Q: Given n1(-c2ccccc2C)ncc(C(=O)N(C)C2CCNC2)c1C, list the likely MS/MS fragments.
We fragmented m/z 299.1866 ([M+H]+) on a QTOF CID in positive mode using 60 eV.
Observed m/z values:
strong (>30%): 91.0549 103.0549 130.0661 143.0737 144.0814 155.0615 156.0687 184.0639 199.0871
medium (5-30%): 132.0816 159.0638 170.0844 171.0927 197.0716 198.0791
CCS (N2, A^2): 179.7
